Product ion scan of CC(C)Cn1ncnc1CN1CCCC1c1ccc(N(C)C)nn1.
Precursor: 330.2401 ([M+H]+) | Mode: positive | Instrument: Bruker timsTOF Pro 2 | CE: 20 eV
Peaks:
TALL: 205.145 [C11H17N4+]	330.241 [C17H28N7+] | MEDIUM: 164.119 [C9H14N3+]	176.119 [C10H14N3+] | SHORT: 167.130 [C8H15N4+]
CCS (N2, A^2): 183.0
